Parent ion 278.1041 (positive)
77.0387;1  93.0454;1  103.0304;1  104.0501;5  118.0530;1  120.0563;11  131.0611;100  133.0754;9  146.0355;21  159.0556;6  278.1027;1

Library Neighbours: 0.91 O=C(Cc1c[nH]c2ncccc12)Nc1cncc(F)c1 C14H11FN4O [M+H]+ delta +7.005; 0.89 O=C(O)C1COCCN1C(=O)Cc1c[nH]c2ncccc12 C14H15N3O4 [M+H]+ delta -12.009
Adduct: [M+H]+
Formula: C15H11N5O
Precursor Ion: C15H12N5O+
Fragments: 159.0556 C9H7N2O+, 146.0355 C7H4N3O+, 133.0754 C8H9N2+, 131.0611 C8H7N2+, 120.0563 C6H6N3+
Groups: amide, nitrile, pyridine
Name: N-(5-cyanopyridin-3-yl)-2-{1H-pyrrolo[2,3-b]pyridin-3-yl}acetamide
Smiles: N#Cc1cncc(NC(=O)Cc2c[nH]c3ncccc23)c1
Instrument: Bruker timsTOF Pro 2
Collision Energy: 40 eV
Ccs: 177.0
